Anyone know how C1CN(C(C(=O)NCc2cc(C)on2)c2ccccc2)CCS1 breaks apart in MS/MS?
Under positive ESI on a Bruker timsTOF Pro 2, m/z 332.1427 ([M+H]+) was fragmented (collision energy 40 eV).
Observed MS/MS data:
BEGIN PEAKS
192.085=100 = C11H14NS+
164.054=32 = C9H10NS+
201.103=22 = C12H13N2O+
144.081=12 = C10H10N+
91.055=10 = C7H7+
118.066=9 = C8H8N+
136.022=8
187.088=7 = C11H11N2O+
106.066=5 = C7H8N+
131.050=4 = C9H7O+
143.073=4 = C10H9N+
117.070=4 = C9H9+
132.046=3 = C8H6NO+
104.051=3 = C4H10NS+
103.055=3 = C8H7+
141.071=3 = C11H9+
END PEAKS
CCS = 180.1
